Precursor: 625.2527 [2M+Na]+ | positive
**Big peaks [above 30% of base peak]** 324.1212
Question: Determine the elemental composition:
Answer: C17H19NO4
Question: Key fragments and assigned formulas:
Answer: 324.1212 C17H19NNaO4+
Question: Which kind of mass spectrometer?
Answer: Bruker timsTOF Pro 2
Question: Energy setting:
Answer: 20/40/60 eV combined
Question: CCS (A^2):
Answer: 237.3
